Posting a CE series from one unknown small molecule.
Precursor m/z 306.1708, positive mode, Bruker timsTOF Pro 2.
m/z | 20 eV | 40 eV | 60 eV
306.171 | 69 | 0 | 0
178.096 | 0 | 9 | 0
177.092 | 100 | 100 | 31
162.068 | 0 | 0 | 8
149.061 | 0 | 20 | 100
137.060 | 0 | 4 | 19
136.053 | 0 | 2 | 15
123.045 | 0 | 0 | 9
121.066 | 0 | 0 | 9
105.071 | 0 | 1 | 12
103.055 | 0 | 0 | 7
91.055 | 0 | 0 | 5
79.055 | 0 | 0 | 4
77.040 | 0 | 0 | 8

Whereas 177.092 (C11H13O2+) is the most intense fragment under gentle conditions, 149.061 (C9H9O2+) prevails under harsh ones.
1. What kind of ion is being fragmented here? [M+H]+
2. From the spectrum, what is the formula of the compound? C17H23NO4
3. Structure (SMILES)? CC(C)(C(=O)NC1CCCOC1)c1ccc2c(c1)OCCO2
